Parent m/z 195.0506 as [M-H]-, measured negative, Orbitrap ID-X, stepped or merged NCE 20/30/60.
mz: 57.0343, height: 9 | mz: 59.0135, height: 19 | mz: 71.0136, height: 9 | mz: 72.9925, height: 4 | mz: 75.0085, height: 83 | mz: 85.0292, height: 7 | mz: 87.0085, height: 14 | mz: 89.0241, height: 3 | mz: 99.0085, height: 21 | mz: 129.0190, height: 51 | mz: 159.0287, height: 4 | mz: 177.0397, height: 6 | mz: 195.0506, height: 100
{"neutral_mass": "196.0583", "formula": "C6H12O7", "class": "Organic oxygen compounds > Organooxygen compounds > Carbohydrates and carbohydrate conjugates", "np_class": "Carbohydrates > Saccharides > Monosaccharides", "smiles": "O=C(O)C(O)C(O)C(O)C(O)CO", "name": "gluconic acid"}
